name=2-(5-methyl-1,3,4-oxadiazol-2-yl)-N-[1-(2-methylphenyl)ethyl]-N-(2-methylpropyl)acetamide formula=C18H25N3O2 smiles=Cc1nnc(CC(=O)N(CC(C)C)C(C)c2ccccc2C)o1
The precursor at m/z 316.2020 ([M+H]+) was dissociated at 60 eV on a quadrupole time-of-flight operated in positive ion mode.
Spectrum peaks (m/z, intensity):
65.0398; 52
77.0399; 222 = C6H5+
79.0564; 44
82.0407; 30
91.0547; 999 = C7H7+
93.0708; 43 = C7H9+
96.0562; 26 = C4H6N3+
99.0565; 35 = C4H7N2O+
103.0543; 271 = C8H7+
104.0622; 256 = C8H8+
115.0542; 74 = C9H7+
117.0705; 350 = C9H9+
119.0856; 774 = C9H11+
124.0507; 25 = C5H6N3O+
125.0339; 55 = C5H5N2O2+
Ion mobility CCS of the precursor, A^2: 259.9
